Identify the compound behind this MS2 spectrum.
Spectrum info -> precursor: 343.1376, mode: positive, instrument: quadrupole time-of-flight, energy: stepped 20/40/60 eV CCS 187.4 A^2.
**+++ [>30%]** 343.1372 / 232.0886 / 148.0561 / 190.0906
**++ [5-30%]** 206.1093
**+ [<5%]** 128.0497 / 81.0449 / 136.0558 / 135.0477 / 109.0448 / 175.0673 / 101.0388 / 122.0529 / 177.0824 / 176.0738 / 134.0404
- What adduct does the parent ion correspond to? [M+H]+
- What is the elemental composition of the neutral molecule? C18H16F2N4O
- Proper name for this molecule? 3-{[3-fluoro-4-(2-methyl-1H-imidazol-1-yl)phenyl]methyl}-1-(2-fluorophenyl)urea
- Structure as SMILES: Cc1nccn1-c1ccc(CNC(=O)Nc2ccccc2F)cc1F
